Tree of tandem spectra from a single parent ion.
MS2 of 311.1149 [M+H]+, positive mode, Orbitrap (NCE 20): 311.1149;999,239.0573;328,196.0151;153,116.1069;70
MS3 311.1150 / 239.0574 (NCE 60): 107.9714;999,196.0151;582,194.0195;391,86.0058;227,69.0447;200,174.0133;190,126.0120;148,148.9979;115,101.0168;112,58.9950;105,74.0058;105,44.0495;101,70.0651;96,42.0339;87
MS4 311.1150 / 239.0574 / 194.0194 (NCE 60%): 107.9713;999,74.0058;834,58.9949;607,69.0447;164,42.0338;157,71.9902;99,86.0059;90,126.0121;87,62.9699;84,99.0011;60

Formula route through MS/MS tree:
C11H18F3N4OS+, minus C4H8O gives C7H10F3N4S+
Formula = C11H17F3N4OS
Smiles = CC1(C)CN(CCNc2nc(C(F)(F)F)ns2)CCO1
